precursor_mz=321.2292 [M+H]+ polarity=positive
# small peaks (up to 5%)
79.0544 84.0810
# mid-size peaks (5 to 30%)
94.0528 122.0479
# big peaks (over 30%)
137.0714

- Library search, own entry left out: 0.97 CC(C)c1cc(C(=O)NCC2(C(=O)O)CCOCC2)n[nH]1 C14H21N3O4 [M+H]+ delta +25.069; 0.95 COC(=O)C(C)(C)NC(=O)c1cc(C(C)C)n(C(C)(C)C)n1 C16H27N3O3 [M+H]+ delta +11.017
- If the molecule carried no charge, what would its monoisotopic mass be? 320.2212
- Assigned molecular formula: C17H28N4O2
- What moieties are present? amide; tertiary amine; piperidine; morpholine; pyrazole
- Structure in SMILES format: CC1CN(C2CCN(C(=O)c3cc(C(C)C)[nH]n3)CC2)CCO1
- Which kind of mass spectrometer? Bruker timsTOF Pro 2
- Which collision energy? 60 eV
- Collision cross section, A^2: 176.3
